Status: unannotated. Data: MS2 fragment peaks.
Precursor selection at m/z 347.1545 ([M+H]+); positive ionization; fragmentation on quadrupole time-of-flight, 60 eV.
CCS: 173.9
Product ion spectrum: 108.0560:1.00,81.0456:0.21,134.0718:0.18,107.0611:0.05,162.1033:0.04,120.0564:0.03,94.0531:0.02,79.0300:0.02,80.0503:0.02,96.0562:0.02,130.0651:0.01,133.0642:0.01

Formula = C17H22N4O2S
Smiles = CCS(=O)(=O)c1ccccc1NC1CCN(c2cccnn2)CC1
